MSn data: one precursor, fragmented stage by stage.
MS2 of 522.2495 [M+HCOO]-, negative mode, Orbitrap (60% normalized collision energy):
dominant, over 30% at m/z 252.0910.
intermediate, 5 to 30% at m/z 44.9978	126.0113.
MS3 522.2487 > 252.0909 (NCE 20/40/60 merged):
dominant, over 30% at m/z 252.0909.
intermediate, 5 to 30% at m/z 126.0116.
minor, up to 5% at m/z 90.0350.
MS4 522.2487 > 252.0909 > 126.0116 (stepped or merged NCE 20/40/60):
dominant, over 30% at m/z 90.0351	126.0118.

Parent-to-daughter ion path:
C25H37ClN5O5- -(C13H22N2O4)-> C12H15ClN3O- -(C6H10N2O)-> C6H5ClN-
formula	C24H36ClN5O3
smiles	CCC(CC)C(=O)N1CCC(NC(=O)N2CCN(CC(=O)Nc3ccccc3Cl)CC2)CC1
